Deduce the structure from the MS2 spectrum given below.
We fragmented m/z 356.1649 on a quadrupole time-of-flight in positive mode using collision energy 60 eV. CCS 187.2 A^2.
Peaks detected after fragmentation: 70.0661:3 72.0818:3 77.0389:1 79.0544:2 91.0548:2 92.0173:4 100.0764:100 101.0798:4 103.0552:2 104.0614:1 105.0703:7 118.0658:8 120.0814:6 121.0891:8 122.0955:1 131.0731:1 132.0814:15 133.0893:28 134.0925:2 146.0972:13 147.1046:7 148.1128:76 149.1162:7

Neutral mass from [M+H]+: 356.1649 - 1.0073 = 355.1576 Da.
Of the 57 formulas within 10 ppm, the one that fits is C16H25N3O4S (+2.9 ppm, RDBE 6).
Going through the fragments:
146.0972 C10H12N+, loss of C6H14N2O4S
133.0893 C9H11N+, loss of C7H15N2O4S
132.0814 C9H10N+, loss of C7H16N2O4S
121.0891 C8H11N+, loss of C8H15N2O4S
120.0814 C8H10N+, loss of C8H16N2O4S
118.0658 C8H8N+, loss of C8H18N2O4S
105.0703 C8H9+, loss of C8H17N3O4S
100.0764 C5H10NO+, loss of C11H16N2O3S; methylene-morpholinium
92.0173 C2H6NOS+, loss of C14H20N2O3
Fragment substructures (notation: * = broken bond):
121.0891 *NC(C)c1ccc(*)cc1
120.0814 *NC(C)c1ccc(*)cc1
118.0658 *NC(C)c1ccc(*)cc1
105.0703 *c1ccc(C(*)C)cc1
Identified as CC(NC(=O)CN1CCOCC1)c1ccc(S(=O)(=O)N(C)C)cc1 (molecular formula C16H25N3O4S).
WARNING: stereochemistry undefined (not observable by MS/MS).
